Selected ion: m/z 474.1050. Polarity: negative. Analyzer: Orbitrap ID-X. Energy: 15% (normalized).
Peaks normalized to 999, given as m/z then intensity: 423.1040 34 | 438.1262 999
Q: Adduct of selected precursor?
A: [M+Cl]-
Q: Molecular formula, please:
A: C26H21N3O2S
Q: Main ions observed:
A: 438.1262 C26H20N3O2S-, 423.1040 C25H17N3O2S-
Q: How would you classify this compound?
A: Organoheterocyclic compounds > Azoles > Imidazoles
Q: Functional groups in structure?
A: methoxy, benzene ring, pyridine, imidazole
Q: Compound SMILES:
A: COc1ccc2cc(-c3nc(-c4ccc([S+](C)[O-])cc4)[nH]c3-c3ccncc3)ccc2c1
